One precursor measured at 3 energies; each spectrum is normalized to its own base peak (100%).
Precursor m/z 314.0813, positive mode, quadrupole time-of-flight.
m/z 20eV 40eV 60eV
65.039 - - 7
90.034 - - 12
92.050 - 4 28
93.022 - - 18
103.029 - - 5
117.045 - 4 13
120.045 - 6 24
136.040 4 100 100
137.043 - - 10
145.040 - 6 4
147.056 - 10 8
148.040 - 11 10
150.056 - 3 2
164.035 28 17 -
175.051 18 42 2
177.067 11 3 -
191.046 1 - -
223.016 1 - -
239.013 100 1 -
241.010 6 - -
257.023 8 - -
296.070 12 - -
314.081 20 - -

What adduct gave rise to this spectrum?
[M+H]+
Main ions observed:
296.070 C12H14N3O4S+; 239.013 C9H7N2O4S+; 177.067 C9H9N2O2+; 175.051 C9H7N2O2+; 117.045 C7H5N2+
Formula:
C12H15N3O5S
Structure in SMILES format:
COC(=O)c1ccc2c(S(=O)(=O)NCC(C)O)ncn2c1
What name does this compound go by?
methyl 1-{[(2R)-2-hydroxypropyl]sulfamoyl}imidazo[1,5-a]pyridine-6-carboxylate
